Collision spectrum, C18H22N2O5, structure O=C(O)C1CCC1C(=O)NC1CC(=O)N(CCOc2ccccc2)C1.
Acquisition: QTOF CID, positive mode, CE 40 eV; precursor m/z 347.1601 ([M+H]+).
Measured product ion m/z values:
- over 30%: 110.0605 [C6H8NO+]
- 5 to 30%: 82.0651 [C5H8N+],204.1024 [C12H14NO2+],127.0873 [C6H11N2O+],153.0666 [C7H9N2O2+]
- up to 5%: 176.1073 [C11H14NO+]
